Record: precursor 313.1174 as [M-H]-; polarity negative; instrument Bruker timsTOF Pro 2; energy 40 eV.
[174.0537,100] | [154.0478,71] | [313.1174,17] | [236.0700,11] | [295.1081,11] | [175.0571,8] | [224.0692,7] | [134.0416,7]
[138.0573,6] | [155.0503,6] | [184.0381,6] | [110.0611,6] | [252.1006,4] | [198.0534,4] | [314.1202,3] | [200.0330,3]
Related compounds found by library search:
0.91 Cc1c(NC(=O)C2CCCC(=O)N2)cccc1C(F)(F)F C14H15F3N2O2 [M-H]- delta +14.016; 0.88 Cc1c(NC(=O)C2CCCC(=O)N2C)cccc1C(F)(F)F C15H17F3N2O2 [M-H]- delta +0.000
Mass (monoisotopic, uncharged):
314.1242
Possible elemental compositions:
C7H20Cl2N10 (-0.9 ppm), C10H15FN8O3 (-1.4 ppm), C15H17F3N2O2 (+1.5 ppm), C12H18F4N2O3 (-2.2 ppm), C10H24ClN4O3P (-8.8 ppm); 47 CHNOPSFCl formulas within 10 ppm
Composition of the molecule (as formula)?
C15H17F3N2O2
Total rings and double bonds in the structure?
7
Proposed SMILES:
Cc1c(NC(=O)C2CCCCC(=O)N2)cccc1C(F)(F)F
What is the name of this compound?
N-[2-methyl-3-(trifluoromethyl)phenyl]-7-oxoazepane-2-carboxamide
